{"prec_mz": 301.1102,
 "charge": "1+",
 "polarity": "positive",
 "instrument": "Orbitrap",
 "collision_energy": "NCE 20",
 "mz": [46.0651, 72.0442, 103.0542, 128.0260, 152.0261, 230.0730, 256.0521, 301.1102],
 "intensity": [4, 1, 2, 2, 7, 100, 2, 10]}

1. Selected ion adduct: [M+H]+
2. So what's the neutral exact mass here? 300.1029
3. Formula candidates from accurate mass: C12H22F2O2S2 (0.0 ppm), C17H17ClN2O (-0.1 ppm), C15H21FOS2 (+3.8 ppm), C11H21FO6S (-4.5 ppm); 18 CHNOPSFCl formulas within 5 ppm
4. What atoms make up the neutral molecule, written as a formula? C17H17ClN2O
5. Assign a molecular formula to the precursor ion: C17H18ClN2O+
6. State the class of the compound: Organoheterocyclic compounds > Benzoxazines
7. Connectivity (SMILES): N1C(=NCC)OC(C)(c2ccccc2)c2cc(Cl)ccc21
